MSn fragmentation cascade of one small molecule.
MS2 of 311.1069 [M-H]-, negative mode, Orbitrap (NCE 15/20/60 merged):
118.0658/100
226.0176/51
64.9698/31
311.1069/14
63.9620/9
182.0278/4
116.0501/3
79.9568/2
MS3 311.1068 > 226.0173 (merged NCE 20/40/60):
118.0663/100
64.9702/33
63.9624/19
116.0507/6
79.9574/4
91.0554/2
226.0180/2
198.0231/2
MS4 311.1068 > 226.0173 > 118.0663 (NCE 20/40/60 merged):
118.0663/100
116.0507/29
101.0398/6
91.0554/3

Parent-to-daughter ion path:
C14H19N2O4S- -(C5H11N)-> C9H8NO4S- -(CO4S)-> C8H8N-
- Which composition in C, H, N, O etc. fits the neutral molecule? C14H20N2O4S
- Structure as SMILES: CC1CCCN1S(=O)(=O)NC(Cc1ccccc1)C(=O)O
